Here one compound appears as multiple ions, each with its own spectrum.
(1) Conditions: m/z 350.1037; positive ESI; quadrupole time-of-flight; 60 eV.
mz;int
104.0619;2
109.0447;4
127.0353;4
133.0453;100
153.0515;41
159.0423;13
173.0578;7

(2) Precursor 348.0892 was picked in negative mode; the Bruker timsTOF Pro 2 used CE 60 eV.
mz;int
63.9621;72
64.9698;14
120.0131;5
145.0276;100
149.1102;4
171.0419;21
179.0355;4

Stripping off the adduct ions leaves 349.0964 from 350.1037 as [M+H]+, 349.0965 from 348.0892 as [M-H]-.
State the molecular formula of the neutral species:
C15H18F3NO3S
Identify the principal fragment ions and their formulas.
from the [M-H]- precursor, 171.0419 C9H6F3-, 145.0276 C7H4F3-, 120.0131 C3H6NO2S-, 64.9698 HO2S-, 63.9621 O2S-
What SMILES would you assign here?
O=C(CCc1cccc(C(F)(F)F)c1)NC1CCS(=O)(=O)CC1
